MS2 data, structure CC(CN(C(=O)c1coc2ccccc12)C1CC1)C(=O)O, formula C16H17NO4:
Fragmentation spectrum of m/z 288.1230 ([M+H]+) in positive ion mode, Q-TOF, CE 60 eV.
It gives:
89.0386;100 [C7H5+]|117.0336;12 [C8H5O+]|145.0287;79 [C9H5O2+]
